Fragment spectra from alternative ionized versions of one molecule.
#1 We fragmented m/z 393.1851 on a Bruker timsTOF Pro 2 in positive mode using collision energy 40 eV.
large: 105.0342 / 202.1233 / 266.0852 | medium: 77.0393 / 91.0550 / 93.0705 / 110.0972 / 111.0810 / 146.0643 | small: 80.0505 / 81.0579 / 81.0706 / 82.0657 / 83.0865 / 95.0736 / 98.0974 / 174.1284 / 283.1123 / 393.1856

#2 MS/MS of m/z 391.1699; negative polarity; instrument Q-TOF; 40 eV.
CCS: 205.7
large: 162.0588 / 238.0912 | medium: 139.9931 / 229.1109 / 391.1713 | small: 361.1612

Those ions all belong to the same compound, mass 392.1778 from 393.1851 as [M+H]+, 392.1772 from 391.1699 as [M-H]-.
formula	C20H28N2O4S
fragments	from the [M+H]+ precursor, 266.0852 C13H16NO3S+, 202.1233 C13H16NO+, 110.0972 C7H12N+, 105.0342 C7H5O+, 77.0393 C6H5+
smiles	O=C(NC1CCOC1C1CC1)c1ccc(S(=O)(=O)N2CCCCCC2)cc1
